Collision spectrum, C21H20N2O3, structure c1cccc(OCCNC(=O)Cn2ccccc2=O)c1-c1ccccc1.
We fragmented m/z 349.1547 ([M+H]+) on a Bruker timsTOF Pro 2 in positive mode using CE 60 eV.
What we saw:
(78.0341,0.25)(C5H4N+) (80.0500,1.00)(C5H6N+) (108.0440,0.36) (109.0419,0.02) (136.0382,0.09) (136.0423,0.09)(C7H6NO2+)
Collision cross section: 259.9
